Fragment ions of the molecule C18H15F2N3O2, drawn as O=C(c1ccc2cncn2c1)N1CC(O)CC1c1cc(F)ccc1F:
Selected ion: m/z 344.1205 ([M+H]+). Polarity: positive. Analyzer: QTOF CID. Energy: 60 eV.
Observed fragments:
moderate, 5-30%: 179.0559 [C10H7F2N+]; 177.0520; 160.0569; 147.0565; 133.0455; 127.0359 [C7H5F2+]; 120.0685; 106.0659; 94.0656 | intense, >30%: 180.0625 [C10H8F2N+]; 119.0611; 119.0372; 118.0534; 117.0465; 92.0499; 91.0422
CCS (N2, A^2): 177.2
